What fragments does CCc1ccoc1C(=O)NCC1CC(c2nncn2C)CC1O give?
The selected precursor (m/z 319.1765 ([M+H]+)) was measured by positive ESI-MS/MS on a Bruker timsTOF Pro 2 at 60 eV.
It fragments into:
- MZ 77.0399 | I 0.30 | id C6H5+
- MZ 79.0556 | I 0.16 | id C6H7+
- MZ 84.0566 | I 0.15 | id C3H6N3+
- MZ 94.0658 | I 0.05 | id C6H8N+
- MZ 95.0501 | I 0.15 | id C6H7O+
- MZ 105.0343 | I 0.06 | id C7H5O+
- MZ 110.0721 | I 0.05 | id C5H8N3+
- MZ 120.0564 | I 0.07 | id C6H6N3+
- MZ 123.0449 | I 1.00 | id C7H7O2+
- MZ 134.0724 | I 0.08 | id C7H8N3+
- MZ 146.0720 | I 0.39 | id C8H8N3+
- MZ 147.0793 | I 0.31
- MZ 148.0871 | I 0.13 | id C8H10N3+
- MZ 150.1034 | I 0.05 | id C8H12N3+
- MZ 160.0881 | I 0.06 | id C9H10N3+
- MZ 162.1036 | I 0.20 | id C9H12N3+
Ion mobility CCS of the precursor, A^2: 174.8
